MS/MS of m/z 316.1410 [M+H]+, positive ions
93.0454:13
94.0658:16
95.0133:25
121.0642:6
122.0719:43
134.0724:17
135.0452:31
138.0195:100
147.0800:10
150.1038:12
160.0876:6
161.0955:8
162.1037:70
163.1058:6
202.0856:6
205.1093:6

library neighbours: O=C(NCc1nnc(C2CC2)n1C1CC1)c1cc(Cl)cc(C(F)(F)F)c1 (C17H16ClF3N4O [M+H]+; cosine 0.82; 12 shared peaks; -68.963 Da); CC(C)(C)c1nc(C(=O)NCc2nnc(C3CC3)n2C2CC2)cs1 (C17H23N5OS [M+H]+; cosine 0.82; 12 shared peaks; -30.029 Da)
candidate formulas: C12H26FNO3S2 (-0.3 ppm), C8H23ClN7O2P (-0.7 ppm), C15H17N5O3 (+1.9 ppm), C13H14FN9 (-6.0 ppm); 36 CHNOPSFCl formulas within 10 ppm
formula: C15H17N5O3
precursor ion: C15H18N5O3+
fragments: 162.1037 C9H12N3+; 138.0195 C6H4NO3+; 134.0724 C7H8N3+; 122.0719 C6H8N3+; 95.0133 C5H3O2+
groups: amide; furan
smiles: NC(=O)c1ccc(C(=O)NCc2nnc(C3CC3)n2C2CC2)o1
name: N2-[(4,5-dicyclopropyl-4H-1,2,4-triazol-3-yl)methyl]furan-2,5-dicarboxamide
instrument: Bruker timsTOF Pro 2
collision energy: 40 eV
ccs: 176.3
